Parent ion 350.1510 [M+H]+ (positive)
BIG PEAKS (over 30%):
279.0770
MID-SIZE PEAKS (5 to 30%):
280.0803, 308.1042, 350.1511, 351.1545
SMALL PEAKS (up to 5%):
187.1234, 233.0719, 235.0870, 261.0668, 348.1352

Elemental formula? C20H19N3O3
Formula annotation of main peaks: 308.1042 C17H14N3O3+, 279.0770 C16H11N2O3+, 233.0719 C15H9N2O+
Present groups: carboxylic acid, benzene ring, pyrrolidine, pyrimidine
In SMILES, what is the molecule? Cc1cccc(-n2c(N3CCCC3)nc3cc(C(=O)O)ccc3c2=O)c1
MS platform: Bruker timsTOF Pro 2
Energy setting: 40 eV
CCS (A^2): 187.1
